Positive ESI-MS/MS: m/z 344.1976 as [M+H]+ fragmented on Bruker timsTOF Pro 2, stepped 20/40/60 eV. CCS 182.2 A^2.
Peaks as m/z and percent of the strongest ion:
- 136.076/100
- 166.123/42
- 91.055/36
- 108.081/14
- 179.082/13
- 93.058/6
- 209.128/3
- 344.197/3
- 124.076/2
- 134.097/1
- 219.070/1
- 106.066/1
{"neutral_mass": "343.1896", "precursor_ion": "C19H26N3O3+", "diagnostic_ions": "91.055 = benzyl/tropylium", "formula": "C19H25N3O3", "groups": "methoxy; urea; benzene ring; pyridine", "smiles": "COCCN(Cc1ccccc1)C(=O)NCc1c(C)cc(C)[nH]c1=O", "name": "3-benzyl-1-[(4,6-dimethyl-2-oxo-1,2-dihydropyridin-3-yl)methyl]-3-(2-methoxyethyl)urea"}
